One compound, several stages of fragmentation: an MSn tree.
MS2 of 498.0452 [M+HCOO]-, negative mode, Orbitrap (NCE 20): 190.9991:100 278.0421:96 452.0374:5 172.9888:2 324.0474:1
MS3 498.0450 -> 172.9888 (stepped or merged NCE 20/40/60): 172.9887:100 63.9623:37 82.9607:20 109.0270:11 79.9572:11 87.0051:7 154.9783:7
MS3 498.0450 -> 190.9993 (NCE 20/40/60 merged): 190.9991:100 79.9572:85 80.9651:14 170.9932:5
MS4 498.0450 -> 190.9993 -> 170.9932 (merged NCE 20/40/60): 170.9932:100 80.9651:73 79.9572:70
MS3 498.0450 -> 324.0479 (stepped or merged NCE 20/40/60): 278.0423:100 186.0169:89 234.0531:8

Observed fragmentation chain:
C19H14F6NO6S- -(C15H10F3NO4)-> C4H4F3O2S-
C19H14F6NO6S- -(C15H8F3NO3)-> C4H6F3O3S- -(FH)-> C4H5F2O3S-
Which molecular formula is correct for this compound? C18H13F6NO4S. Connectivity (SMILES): N#Cc1c(Oc2cccc(OS(=O)(=O)CCCC(F)(F)F)c2)cccc1C(F)(F)F. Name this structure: BAY 59-3074.
